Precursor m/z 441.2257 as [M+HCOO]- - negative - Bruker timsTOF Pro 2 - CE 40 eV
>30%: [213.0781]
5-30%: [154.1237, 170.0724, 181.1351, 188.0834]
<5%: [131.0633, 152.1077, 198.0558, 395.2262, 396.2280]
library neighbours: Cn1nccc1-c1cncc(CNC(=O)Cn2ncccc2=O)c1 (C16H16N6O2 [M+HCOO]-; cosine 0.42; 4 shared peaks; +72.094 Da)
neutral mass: 396.2274
candidate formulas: C21H28N6O2 (+0.3 ppm), C18H32ClF3N4 (+1.9 ppm), C19H38FO3PS (+2.9 ppm), C17H36N2O6S (-4.8 ppm), C18H32N6O2S (-8.2 ppm); 57 CHNOPSFCl formulas within 10 ppm
formula: C21H28N6O2
groups: amide; secondary amine; benzene ring; pyrimidine
smiles: n12c(CNC3(C(=O)NCC)CCCCC3)nnc1n(C)c(=O)c1cc(C)ccc12
